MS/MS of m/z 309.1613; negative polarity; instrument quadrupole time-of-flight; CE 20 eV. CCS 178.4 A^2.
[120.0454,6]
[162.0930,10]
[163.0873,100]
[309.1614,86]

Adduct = [M-H]-
Candidate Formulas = C19H22N2O2 (+1.4 ppm), C11H26N4O4S (+3.5 ppm), C11H27ClN6S (-6.7 ppm); 25 CHNOPSFCl formulas within 10 ppm
Formula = C19H22N2O2
Smiles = CC(CC(=O)NCCNC(=O)c1ccccc1)c1ccccc1
